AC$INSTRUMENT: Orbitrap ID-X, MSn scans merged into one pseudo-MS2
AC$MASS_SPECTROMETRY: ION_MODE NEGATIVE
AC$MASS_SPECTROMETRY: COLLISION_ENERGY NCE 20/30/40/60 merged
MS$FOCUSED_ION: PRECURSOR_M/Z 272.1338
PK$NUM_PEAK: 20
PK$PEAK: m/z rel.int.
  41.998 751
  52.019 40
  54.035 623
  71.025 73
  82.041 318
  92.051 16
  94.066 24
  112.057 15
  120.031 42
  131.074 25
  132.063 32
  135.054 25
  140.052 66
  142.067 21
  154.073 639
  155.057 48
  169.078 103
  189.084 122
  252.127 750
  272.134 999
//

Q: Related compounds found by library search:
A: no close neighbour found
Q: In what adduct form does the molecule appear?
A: [M-H]-
Q: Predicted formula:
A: C11H17F2N5O
Q: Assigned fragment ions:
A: 252.127 C11H15FN5O-; 189.084 C8H11F2N2O-; 169.078 C8H10FN2O-; 154.073 C5H8N5O-; 82.041 C3H4N3-; 71.025 C2H3N2O-; 54.035 C3H4N-; 41.998 CNO-
Q: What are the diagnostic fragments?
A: 41.998 = cyanate
Q: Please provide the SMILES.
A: C(=O)(NCc1cnnn1C)NC1CCC(F)(F)CC1
